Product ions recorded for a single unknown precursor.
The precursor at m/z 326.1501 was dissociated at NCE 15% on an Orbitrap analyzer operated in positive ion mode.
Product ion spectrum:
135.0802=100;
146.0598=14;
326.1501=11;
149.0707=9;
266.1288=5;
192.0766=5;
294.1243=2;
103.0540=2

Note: [M+H]+ assumed; M = 326.1501 - 1.0073 = 325.1428 Da.
Within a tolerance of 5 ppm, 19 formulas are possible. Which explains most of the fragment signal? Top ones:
C18H19N3O3 +0.6 ppm, 100%
C11H19N9OS -1.5 ppm, 96%
C15H20FN3O4 -3.0 ppm, 100%
C13H20ClN7O +3.2 ppm, 99%
C12H20N7O2P +3.7 ppm, 99%
Rather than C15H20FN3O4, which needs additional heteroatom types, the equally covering C18H19N3O3 is selected (+0.6 ppm, RDBE 11).
Peak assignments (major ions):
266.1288 C16H16N3O+, loss of C2H4O2
192.0766 C9H10N3O2+, loss of C9H10O
135.0802 C9H11O+, loss of C9H9N3O2
Q: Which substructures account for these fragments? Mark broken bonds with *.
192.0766 *c1nc(-c2ccc(C)n(C)c2=O)no1
135.0802 *C(C)(OC)c1ccccc1
These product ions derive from COC(C)(c1ccccc1)c1nc(-c2ccc(C)n(C)c2=O)no1, molecular formula C18H19N3O3.
